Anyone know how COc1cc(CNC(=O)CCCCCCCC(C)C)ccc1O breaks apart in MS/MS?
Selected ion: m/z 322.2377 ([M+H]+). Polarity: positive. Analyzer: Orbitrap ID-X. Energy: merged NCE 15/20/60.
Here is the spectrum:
s (>30%): 137.0594 [C8H9O2+]
m (5-30%): 122.0358 [C7H6O2+], 198.1852 [C12H24NO+]
w (<5%): 94.0409 [C6H6O+]
